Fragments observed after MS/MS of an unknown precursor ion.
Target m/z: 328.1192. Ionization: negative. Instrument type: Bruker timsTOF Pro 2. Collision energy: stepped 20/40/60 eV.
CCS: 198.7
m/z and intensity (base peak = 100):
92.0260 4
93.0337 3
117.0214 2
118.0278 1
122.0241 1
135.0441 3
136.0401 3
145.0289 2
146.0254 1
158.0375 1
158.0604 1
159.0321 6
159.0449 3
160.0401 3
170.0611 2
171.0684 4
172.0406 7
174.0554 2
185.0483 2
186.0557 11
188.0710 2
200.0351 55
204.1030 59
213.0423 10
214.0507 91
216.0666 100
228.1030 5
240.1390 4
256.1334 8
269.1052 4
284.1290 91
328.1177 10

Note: [M-H]- assumed; M = 328.1192 + 1.0073 = 329.1265 Da.
48 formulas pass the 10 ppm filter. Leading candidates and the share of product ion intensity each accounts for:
C9H21FN5O5P +0.1 ppm, 96%
C18H19NO5 +0.5 ppm, 100%
C16H21F2NO2S +1.1 ppm, 100%
Fragment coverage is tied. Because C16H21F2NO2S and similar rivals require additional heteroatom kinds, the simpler C18H19NO5 is chosen (+0.5 ppm; RDBE 10).
Assigned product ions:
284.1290 C17H18NO3-, loss of carbon dioxide (CO2)
216.0666 C12H10NO3-, loss of C6H8O2
214.0507 C12H8NO3-, loss of C6H10O2
204.1030 C12H14NO2-, loss of C6H4O3
186.0557 C11H8NO2-, loss of C7H10O3
Substructure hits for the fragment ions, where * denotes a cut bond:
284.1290 *c1ccc(CNC(=O)c2cccc(OC3CCCC3)c2)o1
216.0666 *Oc1cccc(C(=O)NCc2ccc(*)o2)c1
214.0507 *Oc1cccc(C(=O)NCc2ccc(*)o2)c1
204.1030 *NC(=O)c1cccc(OC2CCCC2)c1
Top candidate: 5-({[3-(cyclopentyloxy)phenyl]formamido}methyl)furan-2-carboxylic acid, C18H19NO5, SMILES O=C(NCc1ccc(C(=O)O)o1)c1cccc(OC2CCCC2)c1
